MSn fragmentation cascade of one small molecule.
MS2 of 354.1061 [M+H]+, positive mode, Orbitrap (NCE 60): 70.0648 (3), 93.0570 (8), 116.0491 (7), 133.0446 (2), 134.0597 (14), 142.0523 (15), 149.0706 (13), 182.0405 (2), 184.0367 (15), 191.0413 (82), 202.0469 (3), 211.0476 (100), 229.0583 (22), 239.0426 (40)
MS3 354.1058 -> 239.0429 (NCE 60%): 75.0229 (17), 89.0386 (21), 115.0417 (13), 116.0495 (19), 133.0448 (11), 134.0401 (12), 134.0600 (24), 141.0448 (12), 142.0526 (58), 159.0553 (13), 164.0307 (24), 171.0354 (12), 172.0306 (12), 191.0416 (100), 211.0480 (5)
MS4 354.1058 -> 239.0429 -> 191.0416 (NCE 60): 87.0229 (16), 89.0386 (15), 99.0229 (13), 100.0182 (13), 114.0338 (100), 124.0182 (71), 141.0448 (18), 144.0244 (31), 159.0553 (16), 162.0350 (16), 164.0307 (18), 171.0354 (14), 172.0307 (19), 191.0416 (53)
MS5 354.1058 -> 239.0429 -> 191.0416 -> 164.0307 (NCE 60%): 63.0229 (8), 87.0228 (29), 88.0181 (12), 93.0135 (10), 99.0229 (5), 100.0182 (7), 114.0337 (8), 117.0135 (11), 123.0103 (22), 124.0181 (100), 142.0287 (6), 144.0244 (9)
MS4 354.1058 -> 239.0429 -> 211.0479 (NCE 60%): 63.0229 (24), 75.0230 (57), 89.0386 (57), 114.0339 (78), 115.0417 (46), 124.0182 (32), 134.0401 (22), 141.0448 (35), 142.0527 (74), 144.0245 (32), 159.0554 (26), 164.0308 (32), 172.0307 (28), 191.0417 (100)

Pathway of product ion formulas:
C16H15F3N3O3+ -(C5H9NO2)-> C11H6F3N2O+ -(CHFO)-> C10H5F2N2+ -(CHN)-> C9H4F2N+
C16H15F3N3O3+ -(C5H9NO2)-> C11H6F3N2O+ -(CO)-> C10H6F3N2+
Question: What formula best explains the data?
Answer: C16H14F3N3O3
Question: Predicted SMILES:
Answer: O=C(O)C1CCN(C(=O)c2cccc(-n3ccc(C(F)(F)F)n3)c2)C1
